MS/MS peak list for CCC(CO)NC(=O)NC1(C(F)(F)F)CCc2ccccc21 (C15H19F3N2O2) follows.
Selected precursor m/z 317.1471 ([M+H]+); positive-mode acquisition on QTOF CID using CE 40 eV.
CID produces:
s, > 30 %: 90.092 [C4H12NO+] 165.051 [C10H7F2+] 185.058 [C10H8F3+]
m, 5–30 %: 72.081 [C4H10N+] 145.045 [C10H6F+] 164.043 [C10H6F2+]
w, ≤ 5 %: 116.062 [C9H8+]
CCS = 163.7
